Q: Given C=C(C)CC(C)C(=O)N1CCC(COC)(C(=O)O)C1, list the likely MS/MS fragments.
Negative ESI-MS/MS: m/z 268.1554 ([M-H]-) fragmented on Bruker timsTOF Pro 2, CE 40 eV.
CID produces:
WEAK	111.0812 [C7H11O-], 148.0745, 192.1374
MEDIUM	94.0423 [C6H6O-], 107.0514 [C7H7O-], 148.0776 [C9H10NO-]
STRONG	109.0664 [C7H9O-]
CCS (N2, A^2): 168.5
